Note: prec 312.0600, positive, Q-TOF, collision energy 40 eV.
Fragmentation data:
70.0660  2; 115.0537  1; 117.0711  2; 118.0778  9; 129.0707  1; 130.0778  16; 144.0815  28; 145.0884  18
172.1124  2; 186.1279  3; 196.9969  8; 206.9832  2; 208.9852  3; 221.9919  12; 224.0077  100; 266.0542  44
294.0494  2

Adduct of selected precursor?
[M+H]+
What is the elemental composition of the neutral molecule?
C14H18BrNO2
Can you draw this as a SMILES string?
Cc1cc(Br)c2c(c1)CN(C(=O)C(C)(C)O)CC2
